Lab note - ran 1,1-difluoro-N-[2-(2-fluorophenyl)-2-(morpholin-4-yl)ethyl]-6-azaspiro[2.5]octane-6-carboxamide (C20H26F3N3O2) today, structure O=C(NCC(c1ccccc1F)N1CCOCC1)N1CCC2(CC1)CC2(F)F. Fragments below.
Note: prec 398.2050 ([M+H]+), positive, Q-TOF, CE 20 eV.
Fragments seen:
174.073:9 251.120:14[C13H16FN2O2+] 311.137:86[C16H18F3N2O+] 398.206:100[C20H27F3N3O2+]
CCS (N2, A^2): 192.0
